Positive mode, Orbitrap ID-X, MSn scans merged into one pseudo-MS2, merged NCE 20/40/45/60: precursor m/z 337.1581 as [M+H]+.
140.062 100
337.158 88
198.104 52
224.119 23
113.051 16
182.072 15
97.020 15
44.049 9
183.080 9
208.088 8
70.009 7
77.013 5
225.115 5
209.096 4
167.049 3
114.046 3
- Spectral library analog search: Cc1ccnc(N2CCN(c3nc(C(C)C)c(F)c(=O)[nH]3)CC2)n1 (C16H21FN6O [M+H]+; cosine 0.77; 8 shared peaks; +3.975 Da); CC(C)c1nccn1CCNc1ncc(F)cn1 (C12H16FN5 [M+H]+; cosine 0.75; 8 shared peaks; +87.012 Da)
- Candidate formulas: C15H18F2N6O (-0.6 ppm), C14H25FN2O4S (-3.2 ppm), C14H22F6O2 (-4.7 ppm); 24 CHNOPSFCl formulas within 5 ppm
- What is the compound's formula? C15H18F2N6O
- RDBE: 9
- Which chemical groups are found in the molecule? piperazine, pyrimidine, aryl fluoride
- Report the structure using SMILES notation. CC(C)c1nc(N2CCN(c3ncncc3F)CC2)[nH]c(=O)c1F
